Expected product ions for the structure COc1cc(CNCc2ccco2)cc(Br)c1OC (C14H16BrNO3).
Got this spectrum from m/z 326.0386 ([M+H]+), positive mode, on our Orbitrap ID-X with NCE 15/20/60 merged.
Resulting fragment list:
low, ≤ 5 %	77.0385 [C6H5+] 184.9597 [C7H6BrO+]
mid, 5–30 %	79.0541 81.0333 [C5H5O+] 95.0490 [C6H7O+] 138.0311
high, > 30 %	228.9860 [C9H10BrO2+]
